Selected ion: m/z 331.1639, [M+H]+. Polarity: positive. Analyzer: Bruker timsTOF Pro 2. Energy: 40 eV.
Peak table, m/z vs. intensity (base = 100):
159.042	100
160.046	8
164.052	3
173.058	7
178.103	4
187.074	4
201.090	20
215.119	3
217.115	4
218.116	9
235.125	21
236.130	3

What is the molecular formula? C16H21F3N2O2
Predicted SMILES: CCC(=O)NCC(=O)NCC(C)(C)c1cccc(C(F)(F)F)c1
